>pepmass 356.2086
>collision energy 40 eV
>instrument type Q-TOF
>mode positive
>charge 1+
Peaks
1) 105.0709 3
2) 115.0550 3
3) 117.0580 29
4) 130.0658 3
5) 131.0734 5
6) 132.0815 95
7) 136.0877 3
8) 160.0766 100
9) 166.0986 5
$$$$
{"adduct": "[M+H]+", "formula": "C19H25N5O2", "smiles": "Cc1n[nH]c(C2CCOC2CN(C)C(=O)c2ccc(C3CC3)nc2C)n1"}
